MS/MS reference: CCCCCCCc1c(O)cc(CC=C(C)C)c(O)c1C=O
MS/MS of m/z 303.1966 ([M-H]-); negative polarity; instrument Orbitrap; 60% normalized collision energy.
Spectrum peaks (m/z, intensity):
mz[57.0342]=8 mz[121.0292]=100 mz[125.0240]=8 mz[134.0370]=7 mz[135.0448]=66 mz[149.0241]=66 mz[160.0526]=7 mz[161.0604]=17 mz[163.0397]=23 mz[189.0551]=7 mz[204.0783]=35 mz[219.1381]=29
